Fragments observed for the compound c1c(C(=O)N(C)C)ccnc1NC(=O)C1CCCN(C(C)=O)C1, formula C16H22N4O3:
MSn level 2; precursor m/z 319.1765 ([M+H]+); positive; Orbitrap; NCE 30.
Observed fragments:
319.1764:9[C16H23N4O3+] 277.1662:3[C14H21N4O2+] 259.1556:3[C14H19N4O+] 166.0976:45[C8H12N3O+] 154.0862:53[C8H12NO2+] 126.0913:40[C7H12NO+] 112.0757:100[C6H10NO+] 84.0807:17[C5H10N+]
